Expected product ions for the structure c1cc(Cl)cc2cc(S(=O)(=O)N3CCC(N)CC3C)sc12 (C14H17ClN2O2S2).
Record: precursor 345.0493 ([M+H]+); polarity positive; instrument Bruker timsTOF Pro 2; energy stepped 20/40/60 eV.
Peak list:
96.081 <31> C6H10N+
123.000 <477>
132.003 <59> C8H4S+
154.972 <147>
166.972 <935> C8H4ClS+
182.967 <81>
186.944 <33> C7H4ClS2+
195.999 <24>
230.934 <439> C8H4ClO2S2+
259.961 <188> C9H7ClNO2S2+
264.061 <66>
273.976 <147> C10H9ClNO2S2+
328.023 <1000> C14H15ClNO2S2+
345.050 <201> C14H18ClN2O2S2+
